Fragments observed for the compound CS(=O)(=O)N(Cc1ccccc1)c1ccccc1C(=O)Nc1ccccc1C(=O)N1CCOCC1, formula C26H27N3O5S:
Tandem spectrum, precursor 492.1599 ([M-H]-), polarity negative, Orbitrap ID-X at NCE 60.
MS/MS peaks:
63.9618 5
78.9852 9
92.0498 34
102.0342 9
136.0394 100
145.0398 4
194.0599 5
205.0759 5
208.0755 75
283.1229 43
327.1122 4
414.1812 4
